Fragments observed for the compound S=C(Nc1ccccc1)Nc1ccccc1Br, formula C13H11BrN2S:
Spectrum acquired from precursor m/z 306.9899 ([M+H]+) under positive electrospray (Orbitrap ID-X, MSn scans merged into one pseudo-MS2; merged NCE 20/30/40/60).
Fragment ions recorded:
51.023;274
53.038;24
65.038;564
66.046;34
76.031;42
77.038;300
90.034;64
92.049;423
93.057;273
94.065;542
105.044;78
109.010;110
134.006;86
135.013;270
136.021;427
171.976;1000
182.955;24
213.932;279
306.990;329
